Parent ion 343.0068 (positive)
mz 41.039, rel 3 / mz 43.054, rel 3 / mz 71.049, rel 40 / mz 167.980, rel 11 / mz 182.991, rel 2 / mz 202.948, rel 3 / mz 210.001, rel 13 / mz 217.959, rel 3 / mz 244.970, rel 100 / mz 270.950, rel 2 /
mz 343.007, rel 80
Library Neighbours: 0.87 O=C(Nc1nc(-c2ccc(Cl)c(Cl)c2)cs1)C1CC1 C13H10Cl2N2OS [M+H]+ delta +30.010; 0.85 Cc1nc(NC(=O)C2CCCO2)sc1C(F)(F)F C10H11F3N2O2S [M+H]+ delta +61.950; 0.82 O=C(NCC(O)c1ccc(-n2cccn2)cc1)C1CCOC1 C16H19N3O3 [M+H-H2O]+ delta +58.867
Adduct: [M+H]+
Formula: C14H12Cl2N2O2S
Groups: amide; benzene ring; thiazole; aryl chloride
Smiles: O=C(Nc1nc(-c2ccc(Cl)cc2Cl)cs1)C1CCCO1
Instrument: Orbitrap ID-X
Collision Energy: stepped or merged NCE 20/30/60
